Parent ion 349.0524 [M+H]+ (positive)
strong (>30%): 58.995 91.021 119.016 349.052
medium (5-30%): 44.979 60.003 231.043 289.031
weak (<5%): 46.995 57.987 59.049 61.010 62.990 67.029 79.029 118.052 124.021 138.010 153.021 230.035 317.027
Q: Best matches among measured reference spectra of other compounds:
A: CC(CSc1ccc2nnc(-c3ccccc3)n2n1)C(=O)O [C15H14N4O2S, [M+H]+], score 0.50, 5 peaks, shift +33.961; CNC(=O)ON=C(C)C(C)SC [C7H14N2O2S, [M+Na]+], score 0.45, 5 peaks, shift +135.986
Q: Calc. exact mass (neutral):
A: 348.0448
Q: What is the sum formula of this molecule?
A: C15H13ClN4O2S
Q: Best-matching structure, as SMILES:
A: COC(=O)C(C)Sc1ccc2nnc(-c3ccc(Cl)cc3)n2n1
Q: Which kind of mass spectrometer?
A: Orbitrap ID-X, MSn scans merged into one pseudo-MS2
Q: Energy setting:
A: NCE 20/30/40/60 merged
